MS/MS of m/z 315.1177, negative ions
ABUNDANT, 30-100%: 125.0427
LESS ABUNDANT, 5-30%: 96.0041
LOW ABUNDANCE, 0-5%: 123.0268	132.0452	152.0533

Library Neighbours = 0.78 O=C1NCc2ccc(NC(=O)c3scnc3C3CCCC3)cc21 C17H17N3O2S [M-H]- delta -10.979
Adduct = [M-H]-
Neutral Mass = 316.1245
Formula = C17H20N2O2S
Rdbe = 9
Smiles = O=C(NCc1cccc(CO)c1)c1scnc1C1CCCC1
Instrument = Bruker timsTOF Pro 2
Collision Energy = 60 eV
Ccs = 182.0
